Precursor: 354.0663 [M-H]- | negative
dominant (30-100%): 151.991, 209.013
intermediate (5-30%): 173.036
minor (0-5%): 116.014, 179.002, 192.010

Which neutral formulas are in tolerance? C9H18F4N3O3PS (-1.9 ppm), C18H14ClN3O3 (+3.4 ppm), C11H17NO12 (-4.2 ppm), C13H20ClFNO5P (-4.5 ppm); 112 CHNOPSFCl formulas within 10 ppm. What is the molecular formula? C18H14ClN3O3. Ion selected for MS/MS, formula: C18H13ClN3O3-. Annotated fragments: 209.013 C9H6ClN2O2-, 173.036 C9H5N2O2-, 151.991 C7H3ClNO-, 116.014 C7H2NO-. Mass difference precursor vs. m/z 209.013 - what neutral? C9H7NO. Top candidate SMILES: c1ccccc1-c1cc(C(=O)Nc2cc(Cl)ccc2C(=O)NC)on1. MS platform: Bruker timsTOF Pro 2. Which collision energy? 40 eV. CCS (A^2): 185.1.
